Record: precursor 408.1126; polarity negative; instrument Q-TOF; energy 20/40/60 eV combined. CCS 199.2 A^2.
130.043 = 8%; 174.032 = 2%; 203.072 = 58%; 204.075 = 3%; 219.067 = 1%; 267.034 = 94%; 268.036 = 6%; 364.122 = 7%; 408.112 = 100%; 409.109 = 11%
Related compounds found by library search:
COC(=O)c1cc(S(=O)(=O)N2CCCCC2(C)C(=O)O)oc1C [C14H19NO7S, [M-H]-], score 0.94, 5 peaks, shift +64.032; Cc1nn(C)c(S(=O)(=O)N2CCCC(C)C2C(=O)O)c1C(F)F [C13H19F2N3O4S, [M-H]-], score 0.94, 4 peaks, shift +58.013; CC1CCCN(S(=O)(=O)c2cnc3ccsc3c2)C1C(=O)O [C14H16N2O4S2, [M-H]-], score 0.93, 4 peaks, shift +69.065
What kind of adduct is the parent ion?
[M-H]-
Possible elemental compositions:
C15H19F4N5O2S (+0.8 ppm), C19H23NO7S (+0.9 ppm), C15H16F5N5O3 (+6.2 ppm), C18H15F4N5O2 (+9.0 ppm); 175 CHNOPSFCl formulas within 10 ppm
Proposed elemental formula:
C19H23NO7S
Molecular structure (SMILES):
CCOC(=O)c1oc2ccc(S(=O)(=O)N3CCCCCC3C(=O)O)cc2c1C
